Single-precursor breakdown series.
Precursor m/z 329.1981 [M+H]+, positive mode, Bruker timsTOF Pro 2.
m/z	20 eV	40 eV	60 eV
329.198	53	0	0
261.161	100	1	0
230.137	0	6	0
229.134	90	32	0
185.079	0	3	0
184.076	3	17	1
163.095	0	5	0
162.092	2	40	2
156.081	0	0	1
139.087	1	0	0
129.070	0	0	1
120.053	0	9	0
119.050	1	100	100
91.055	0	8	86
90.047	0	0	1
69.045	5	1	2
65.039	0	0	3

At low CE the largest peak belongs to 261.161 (C15H21N2O2+); by high CE, 119.050 (C8H7O+) is largest.
Key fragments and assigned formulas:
261.161 C15H21N2O2+, 229.134 C14H17N2O+, 184.076 C12H10NO+, 162.092 C10H12NO+, 119.050 C8H7O+, 91.055 C7H7+
MolecularFormula:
C18H24N4O2
Structure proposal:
COC1CC(c2ncc[nH]2)N(Cc2cccc(C(=O)N(C)C)c2)C1
